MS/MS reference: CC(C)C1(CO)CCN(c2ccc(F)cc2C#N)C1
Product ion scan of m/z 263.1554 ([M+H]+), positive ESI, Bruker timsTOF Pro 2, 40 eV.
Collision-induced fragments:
# over 30%
147.0360 / 149.0518 / 163.0672 / 174.0708 / 175.0686 / 186.0716 / 187.0689 / 203.0984
